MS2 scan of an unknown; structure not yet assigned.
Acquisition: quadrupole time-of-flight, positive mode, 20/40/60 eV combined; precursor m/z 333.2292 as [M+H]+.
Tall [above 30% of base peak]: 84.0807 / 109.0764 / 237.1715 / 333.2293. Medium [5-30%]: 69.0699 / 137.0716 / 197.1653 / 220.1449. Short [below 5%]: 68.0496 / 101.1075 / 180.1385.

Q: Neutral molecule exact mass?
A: 332.2212
Q: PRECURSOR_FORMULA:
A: C18H29N4O2+
Q: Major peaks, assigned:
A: 237.1715 C12H21N4O+; 220.1449 C12H18N3O+; 197.1653 C11H21N2O+; 109.0764 C6H9N2+; 84.0807 C5H10N+
Q: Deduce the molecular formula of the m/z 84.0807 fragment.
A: C5H10N+
Q: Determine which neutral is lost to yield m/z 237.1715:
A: C6H8O
Q: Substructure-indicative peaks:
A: 84.0807 = tetrahydropyridinium (piperidine type)
Q: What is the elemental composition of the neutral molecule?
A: C18H28N4O2
Q: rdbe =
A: 7
Q: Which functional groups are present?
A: amide, piperidine, pyrazole
Q: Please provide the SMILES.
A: Cc1n[nH]c(C)c1CC(=O)N1CCCC(NC(=O)C2CCCC2)C1
